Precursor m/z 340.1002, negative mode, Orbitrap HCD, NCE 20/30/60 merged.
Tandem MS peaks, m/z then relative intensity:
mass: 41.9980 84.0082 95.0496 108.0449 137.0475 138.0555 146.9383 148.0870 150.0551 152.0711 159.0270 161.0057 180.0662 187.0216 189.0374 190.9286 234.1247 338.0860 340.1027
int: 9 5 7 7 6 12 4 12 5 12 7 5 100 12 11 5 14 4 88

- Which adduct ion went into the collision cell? [M-H]-
- Looking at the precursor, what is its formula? C19H18NO3S-
- Fragment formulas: 189.0374 C11H9OS-; 187.0216 C11H7OS-; 180.0662 C9H10NO3-; 152.0711 C8H10NO2-; 138.0555 C7H8NO2-
- m/z 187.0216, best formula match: C11H7OS-
- Neutral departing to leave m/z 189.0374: C8H9NO2
- Top-ranked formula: C19H19NO3S
- Determine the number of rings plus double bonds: 11
- Resolved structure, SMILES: Cc1cc(C(=O)NCC(O)c2ccc(-c3ccsc3)cc2)c(C)o1
